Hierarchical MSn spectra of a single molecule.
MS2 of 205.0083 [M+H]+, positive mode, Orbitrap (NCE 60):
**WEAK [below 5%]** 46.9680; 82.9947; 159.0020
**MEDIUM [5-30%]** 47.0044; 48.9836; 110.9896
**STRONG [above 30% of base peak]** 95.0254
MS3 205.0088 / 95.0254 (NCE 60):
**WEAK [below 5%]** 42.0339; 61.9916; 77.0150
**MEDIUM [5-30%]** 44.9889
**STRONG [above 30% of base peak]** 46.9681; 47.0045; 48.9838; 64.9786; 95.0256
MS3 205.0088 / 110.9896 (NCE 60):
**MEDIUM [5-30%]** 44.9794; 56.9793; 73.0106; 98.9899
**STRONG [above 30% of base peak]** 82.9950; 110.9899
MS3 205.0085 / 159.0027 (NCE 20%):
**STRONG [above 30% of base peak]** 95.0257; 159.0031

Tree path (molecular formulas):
C7H10O3PS+, minus C2H7O2P gives C5H3OS+
C7H10O3PS+, minus CH2O2 gives C6H8OPS+
formula	C7H9O3PS
smiles	CP(C)(=O)c1csc(C(=O)O)c1
